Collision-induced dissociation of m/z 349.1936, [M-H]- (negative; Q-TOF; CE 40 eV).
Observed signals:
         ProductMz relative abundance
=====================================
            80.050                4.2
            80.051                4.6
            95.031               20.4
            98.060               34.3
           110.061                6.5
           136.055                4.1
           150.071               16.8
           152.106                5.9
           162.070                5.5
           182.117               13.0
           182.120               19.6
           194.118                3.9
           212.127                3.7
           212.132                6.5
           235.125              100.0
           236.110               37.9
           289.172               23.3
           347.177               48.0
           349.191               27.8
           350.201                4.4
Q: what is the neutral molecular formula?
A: C19H27FN2O3
Q: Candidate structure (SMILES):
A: O=C(NC1(CO)CCOCC1)C1CCCN(Cc2cccc(F)c2)C1
